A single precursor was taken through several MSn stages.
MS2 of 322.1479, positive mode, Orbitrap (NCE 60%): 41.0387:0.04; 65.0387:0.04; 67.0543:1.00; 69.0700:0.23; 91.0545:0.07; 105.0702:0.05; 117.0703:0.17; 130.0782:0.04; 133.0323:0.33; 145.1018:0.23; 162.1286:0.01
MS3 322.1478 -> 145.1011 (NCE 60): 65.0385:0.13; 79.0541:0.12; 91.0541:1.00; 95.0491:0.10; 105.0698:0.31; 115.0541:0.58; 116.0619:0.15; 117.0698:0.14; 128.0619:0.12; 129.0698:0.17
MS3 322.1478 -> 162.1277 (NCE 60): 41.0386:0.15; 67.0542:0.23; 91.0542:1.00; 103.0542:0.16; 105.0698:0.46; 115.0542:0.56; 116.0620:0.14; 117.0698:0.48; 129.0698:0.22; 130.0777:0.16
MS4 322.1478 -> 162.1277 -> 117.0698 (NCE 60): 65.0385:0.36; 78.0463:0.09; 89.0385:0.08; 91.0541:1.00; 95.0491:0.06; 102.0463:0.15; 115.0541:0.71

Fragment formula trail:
C17H24NO3S+ -(C6H11NO3S)-> C11H13+
C17H24NO3S+ -(C6H8O3S)-> C11H16N+ -(C2H7N)-> C9H9+
1. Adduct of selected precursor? [M+H]+
2. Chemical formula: C17H23NO3S
3. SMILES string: CC1(C)c2ccccc2CCN1C(=O)C1CCS(=O)(=O)CC1
